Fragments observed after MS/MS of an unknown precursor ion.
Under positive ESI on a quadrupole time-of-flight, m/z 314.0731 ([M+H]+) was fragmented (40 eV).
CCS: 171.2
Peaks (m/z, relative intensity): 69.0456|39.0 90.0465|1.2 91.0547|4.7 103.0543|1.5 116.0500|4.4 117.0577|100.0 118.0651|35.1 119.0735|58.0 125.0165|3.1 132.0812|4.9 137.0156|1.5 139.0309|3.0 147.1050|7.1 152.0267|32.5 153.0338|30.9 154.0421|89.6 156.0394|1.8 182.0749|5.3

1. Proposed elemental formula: C13H16ClN3O2S
2. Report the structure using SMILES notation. c1(Cl)ccc(C(CNS(=O)(=O)CC)n2ccnc2)cc1
